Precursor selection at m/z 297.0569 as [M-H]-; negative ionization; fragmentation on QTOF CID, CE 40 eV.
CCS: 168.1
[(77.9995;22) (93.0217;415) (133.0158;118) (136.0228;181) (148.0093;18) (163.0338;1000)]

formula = C13H10N6OS
name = 2-(3-cyano-1H-1,2,4-triazol-1-yl)-N-(6-methyl-1,3-benzothiazol-2-yl)acetamide
smiles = Cc1ccc2nc(NC(=O)Cn3cnc(C#N)n3)sc2c1
